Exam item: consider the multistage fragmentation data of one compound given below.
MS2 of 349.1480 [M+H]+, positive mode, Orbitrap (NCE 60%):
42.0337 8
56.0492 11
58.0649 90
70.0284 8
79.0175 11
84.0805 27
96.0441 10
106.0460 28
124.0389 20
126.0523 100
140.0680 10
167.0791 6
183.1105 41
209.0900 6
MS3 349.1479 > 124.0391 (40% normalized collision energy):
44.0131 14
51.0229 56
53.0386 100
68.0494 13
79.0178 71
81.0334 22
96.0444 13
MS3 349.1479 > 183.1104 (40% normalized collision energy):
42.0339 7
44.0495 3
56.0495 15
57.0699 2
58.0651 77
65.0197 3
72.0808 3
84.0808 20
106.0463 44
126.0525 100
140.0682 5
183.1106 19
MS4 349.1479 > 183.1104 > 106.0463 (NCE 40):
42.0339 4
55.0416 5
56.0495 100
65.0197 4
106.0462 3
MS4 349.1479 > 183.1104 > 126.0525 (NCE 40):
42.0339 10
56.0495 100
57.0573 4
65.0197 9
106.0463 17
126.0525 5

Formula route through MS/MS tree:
C14H20F3N4O3+ -(C8H14F3N3O)-> C6H6NO2+
C14H20F3N4O3+ -(C7H6N2O3)-> C7H14F3N2+ -(C3H8FN)-> C4H6F2N+
C14H20F3N4O3+ -(C7H6N2O3)-> C7H14F3N2+ -(C3H7N)-> C4H7F3N+
formula: C14H19F3N4O3
smiles: CC1CN(C(=O)NCc2ccc(C(N)=O)o2)CCN1CC(F)(F)F
